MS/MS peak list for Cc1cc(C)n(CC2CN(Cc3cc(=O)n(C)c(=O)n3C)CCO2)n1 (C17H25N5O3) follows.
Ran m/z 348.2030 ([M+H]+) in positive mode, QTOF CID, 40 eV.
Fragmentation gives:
intense [30-100%]	135.0921,153.1026,348.2032
moderate [5-30%]	112.0758,123.0921,139.0870,151.0869,208.1448
